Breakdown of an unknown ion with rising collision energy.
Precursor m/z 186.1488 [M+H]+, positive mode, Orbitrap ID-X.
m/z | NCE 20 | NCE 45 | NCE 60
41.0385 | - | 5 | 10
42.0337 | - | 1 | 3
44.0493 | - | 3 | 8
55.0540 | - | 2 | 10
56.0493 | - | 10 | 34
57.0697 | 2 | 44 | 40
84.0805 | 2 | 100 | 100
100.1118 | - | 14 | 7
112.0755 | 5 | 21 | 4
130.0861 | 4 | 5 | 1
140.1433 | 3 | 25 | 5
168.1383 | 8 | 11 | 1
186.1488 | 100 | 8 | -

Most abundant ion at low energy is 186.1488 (C10H20NO2+); at high energy it is 84.0805 (C5H10N+).
Fragments	168.1383 C10H18NO+; 140.1433 C9H18N+; 112.0755 C6H10NO+; 100.1118 C6H14N+; 84.0805 C5H10N+; 57.0697 C4H9+; 56.0493 C3H6N+; 55.0540 C4H7+
Formula	C10H19NO2
Smiles	CC(C)CN1CCCC(C(=O)O)C1
